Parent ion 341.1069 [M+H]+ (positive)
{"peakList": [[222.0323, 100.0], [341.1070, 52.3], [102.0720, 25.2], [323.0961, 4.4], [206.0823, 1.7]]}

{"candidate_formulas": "C16H18ClFN2O3 (+1.8 ppm), C12H16F4N4OS (+4.5 ppm), C11H18F2N4O4S (-6.1 ppm), C17H13FN4O3 (+7.2 ppm), C13H19ClF6O (-9.5 ppm); 89 CHNOPSFCl formulas within 10 ppm", "formula": "C16H18ClFN2O3", "precursor_ion": "C16H19ClFN2O3+", "rdbe": "8", "smiles": "O=C1CCCN1c1ccc(Cl)c(C(=O)N2CC(F)CC2CO)c1", "name": "1-{4-chloro-3-[(2S,4S)-4-fluoro-2-(hydroxymethyl)pyrrolidine-1-carbonyl]phenyl}pyrrolidin-2-one", "instrument": "Bruker timsTOF Pro 2", "collision_energy": "20 eV", "ccs": "176.0"}
